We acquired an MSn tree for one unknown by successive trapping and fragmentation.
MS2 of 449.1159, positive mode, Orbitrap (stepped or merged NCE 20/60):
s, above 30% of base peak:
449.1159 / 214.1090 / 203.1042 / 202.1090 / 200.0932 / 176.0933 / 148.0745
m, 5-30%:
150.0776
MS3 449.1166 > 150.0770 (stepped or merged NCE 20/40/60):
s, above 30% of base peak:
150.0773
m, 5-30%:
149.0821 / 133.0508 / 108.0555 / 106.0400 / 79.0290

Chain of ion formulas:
C19H22ClN6O3S+ -(C13H14ClNO3S)-> C6H8N5+
adduct: [M+H]+
formula: C19H21ClN6O3S
smiles: c1(S(=O)(=O)N2CC3CN(c4ncnc5c4ncn5C)CC3C2)cc(Cl)ccc1OC
